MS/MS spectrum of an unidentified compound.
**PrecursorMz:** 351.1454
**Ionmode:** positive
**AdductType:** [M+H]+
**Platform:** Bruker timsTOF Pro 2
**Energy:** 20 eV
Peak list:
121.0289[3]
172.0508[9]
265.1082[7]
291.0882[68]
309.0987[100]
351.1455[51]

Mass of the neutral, [M+H]+ basis: 351.1454 - 1.0073 = 350.1381 Da
formula_candidates=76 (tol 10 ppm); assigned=C19H18N4O3; error=+0.7 ppm; rdbe=13
My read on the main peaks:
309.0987 C16H13N4O3+, loss of propene (C3H6)
291.0882 C16H11N4O2+, loss of C3H8O
265.1082 C15H13N4O+, loss of C4H6O2
172.0508 C9H6N3O+, loss of C10H13NO2
These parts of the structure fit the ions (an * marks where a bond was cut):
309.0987 *OC(=O)c1ccc(NC(=O)c2ccc(-n3cncn3)cc2)cc1
291.0882 *C(=O)c1ccc(NC(=O)c2ccc(-n3cncn3)cc2)cc1
265.1082 *c1ccc(NC(=O)c2ccc(-n3cncn3)cc2)cc1
172.0508 *C(=O)c1ccc(-n2cncn2)cc1
Annotation: CCCOC(=O)c1ccc(NC(=O)c2ccc(-n3cncn3)cc2)cc1, C19H18N4O3
